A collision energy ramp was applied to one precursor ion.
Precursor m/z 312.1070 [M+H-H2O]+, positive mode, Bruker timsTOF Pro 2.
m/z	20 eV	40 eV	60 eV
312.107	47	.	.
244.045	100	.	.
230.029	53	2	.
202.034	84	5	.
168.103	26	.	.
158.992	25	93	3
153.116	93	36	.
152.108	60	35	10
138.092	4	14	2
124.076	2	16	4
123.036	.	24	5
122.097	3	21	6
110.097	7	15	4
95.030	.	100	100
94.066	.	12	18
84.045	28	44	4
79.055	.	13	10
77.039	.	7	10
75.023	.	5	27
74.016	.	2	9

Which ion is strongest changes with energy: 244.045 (C10H11FNO3S+) at the low end, 95.030 (C6H4F+) at the high end.
fragments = 244.045 C10H11FNO3S+, 230.029 C9H9FNO3S+, 202.034 C8H9FNO2S+, 158.992 C6H4FO2S+, 153.116 C9H15NO+, 123.036 C3H9NO2S+, 110.097 C7H12N+, 95.030 C6H4F+
formula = C15H20FNO4S
smiles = O=S(=O)(c1ccccc1F)N1CCOCC1C1CCCC1O
